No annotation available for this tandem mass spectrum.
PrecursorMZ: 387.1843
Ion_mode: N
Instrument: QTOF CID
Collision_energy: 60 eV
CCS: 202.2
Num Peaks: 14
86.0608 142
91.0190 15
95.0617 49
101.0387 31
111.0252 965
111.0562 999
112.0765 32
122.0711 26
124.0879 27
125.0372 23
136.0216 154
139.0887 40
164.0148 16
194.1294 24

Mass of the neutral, [M-H]- basis: 387.1843 + 1.0073 = 388.1916 Da
87 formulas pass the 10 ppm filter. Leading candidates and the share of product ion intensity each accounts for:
C20H25FN4O3 +1.3 ppm, 100%
C17H26F2N4O4 -1.6 ppm, 100%
C18H30FN2O4P -3.0 ppm, 100%
C15H26ClFN8O +3.5 ppm, 100%
C20H28N4O2S -4.4 ppm, 100%
No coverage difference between C20H25FN4O3 and C17H26F2N4O4 was observed; formula = C20H25FN4O3 (+1.3 ppm, RDBE 10).
Working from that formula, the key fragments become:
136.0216 C7H3FNO-, loss of C13H21N3O2
112.0765 C6H10NO-, loss of C14H14FN3O2
111.0562 C5H7N2O-, loss of C15H17FN2O2
111.0252 C6H4FO-, loss of C14H20N4O2
101.0387 C8H5-, loss of C12H19FN4O3
95.0617 C5H7N2-, loss of C15H17FN2O3
86.0608 C4H8NO-, loss of C16H16FN3O2
Fragment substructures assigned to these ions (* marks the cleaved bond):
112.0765 *C(=O)N1CCC(*)CC1
111.0562 *c1noc(C(C)C)n1
111.0252 *Oc1ccc(F)cc1*
Identity: N-(6-fluoro-3,4-dihydro-2H-1-benzopyran-4-yl)-4-[5-(propan-2-yl)-1,2,4-oxadiazol-3-yl]piperidine-1-carboxamide, C20H25FN4O3, structure CC(C)c1nc(C2CCN(C(=O)NC3CCOc4ccc(F)cc43)CC2)no1.
